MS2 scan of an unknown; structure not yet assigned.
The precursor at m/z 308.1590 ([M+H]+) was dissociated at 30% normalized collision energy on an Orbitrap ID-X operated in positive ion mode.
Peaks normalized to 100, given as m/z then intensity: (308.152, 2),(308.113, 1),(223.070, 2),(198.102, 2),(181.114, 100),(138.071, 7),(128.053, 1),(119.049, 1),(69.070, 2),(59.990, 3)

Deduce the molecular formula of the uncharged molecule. C16H22FN3S. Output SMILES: Fc1ccc(N2CCN(C(=S)NC3CCCC3)CC2)cc1.
